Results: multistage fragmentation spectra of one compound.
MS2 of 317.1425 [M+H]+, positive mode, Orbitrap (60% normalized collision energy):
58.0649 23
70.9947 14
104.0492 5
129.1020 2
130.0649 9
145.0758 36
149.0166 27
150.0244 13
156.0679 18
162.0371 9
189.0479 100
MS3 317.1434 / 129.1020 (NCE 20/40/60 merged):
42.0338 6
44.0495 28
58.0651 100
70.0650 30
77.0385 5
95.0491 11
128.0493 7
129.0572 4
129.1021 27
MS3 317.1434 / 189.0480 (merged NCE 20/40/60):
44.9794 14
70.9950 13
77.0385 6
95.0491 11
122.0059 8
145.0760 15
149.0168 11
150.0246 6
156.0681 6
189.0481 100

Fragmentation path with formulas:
C16H21N4OS+, minus C10H8N2S gives C6H13N2O+
C16H21N4OS+, minus C6H12N2O gives C10H9N2S+
Molecular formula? C16H20N4OS. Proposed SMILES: CN1CCC(N(C)Cc2csc(Nc3ccccc3)n2)C1=O.
